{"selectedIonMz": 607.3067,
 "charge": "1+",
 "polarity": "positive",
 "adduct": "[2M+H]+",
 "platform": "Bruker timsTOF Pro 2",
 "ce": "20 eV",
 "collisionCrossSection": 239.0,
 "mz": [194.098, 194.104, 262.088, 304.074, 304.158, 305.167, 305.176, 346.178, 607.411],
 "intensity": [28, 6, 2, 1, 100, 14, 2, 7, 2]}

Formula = C15H18FN5O
Smiles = C1C(c2ccc(F)cc2)OCCN1Cc1nnnn1C1CC1
